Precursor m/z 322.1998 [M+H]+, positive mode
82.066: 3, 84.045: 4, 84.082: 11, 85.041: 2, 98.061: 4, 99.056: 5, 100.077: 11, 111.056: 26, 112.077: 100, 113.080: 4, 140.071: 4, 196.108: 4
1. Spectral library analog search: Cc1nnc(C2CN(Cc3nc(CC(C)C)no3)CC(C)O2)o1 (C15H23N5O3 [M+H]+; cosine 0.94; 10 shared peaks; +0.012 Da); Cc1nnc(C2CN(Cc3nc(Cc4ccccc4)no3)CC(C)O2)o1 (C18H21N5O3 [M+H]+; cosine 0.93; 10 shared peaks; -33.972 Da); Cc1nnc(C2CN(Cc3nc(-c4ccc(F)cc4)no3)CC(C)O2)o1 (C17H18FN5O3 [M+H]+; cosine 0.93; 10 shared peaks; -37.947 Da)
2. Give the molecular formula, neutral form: C14H23N7O2
3. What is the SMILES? Cc1nnc(C2CN(Cc3nnnn3C(C)(C)C)CC(C)O2)o1
4. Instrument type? Bruker timsTOF Pro 2
5. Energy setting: 60 eV
6. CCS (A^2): 173.6
